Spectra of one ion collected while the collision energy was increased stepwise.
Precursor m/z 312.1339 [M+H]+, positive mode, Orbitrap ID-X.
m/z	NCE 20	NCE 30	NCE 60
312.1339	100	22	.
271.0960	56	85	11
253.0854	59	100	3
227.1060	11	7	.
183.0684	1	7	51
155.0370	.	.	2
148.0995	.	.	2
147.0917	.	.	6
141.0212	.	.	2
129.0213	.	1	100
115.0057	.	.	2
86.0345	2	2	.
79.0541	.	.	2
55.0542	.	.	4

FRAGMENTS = 253.0854 C11H14ClN4O+; 227.1060 C10H16ClN4+
FORMULA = C12H18ClN7O
SMILES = C1CCCCCN1c1nc(N)c(C(=O)N=C(N)N)nc1Cl
NAME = n,n-hexamethyleneamiloride
